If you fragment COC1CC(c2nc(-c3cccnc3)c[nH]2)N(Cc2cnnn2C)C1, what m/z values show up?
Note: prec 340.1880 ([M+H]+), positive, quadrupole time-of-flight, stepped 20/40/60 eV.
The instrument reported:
172.088 ... 100
195.138 ... 98
133.078 ... 74
81.046 ... 67
312.177 ... 30
97.078 ... 28
214.099 ... 26
280.156 ... 22
184.095 ... 18
112.127 ... 4
CCS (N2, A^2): 197.6
